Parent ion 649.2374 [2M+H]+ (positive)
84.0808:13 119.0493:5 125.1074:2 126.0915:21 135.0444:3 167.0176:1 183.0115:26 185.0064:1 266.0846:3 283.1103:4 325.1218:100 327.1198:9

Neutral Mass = 324.1144
Formula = C15H20N2O4S
Fragments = 325.1218 C15H21N2O4S+, 183.0115 C8H7O3S+, 126.0915 C7H12NO+
Smiles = CC(=O)N1CCC(NS(=O)(=O)c2ccc3c(c2)CCO3)CC1
Instrument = Bruker timsTOF Pro 2
Collision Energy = 20/40/60 eV combined
Ccs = 241.7
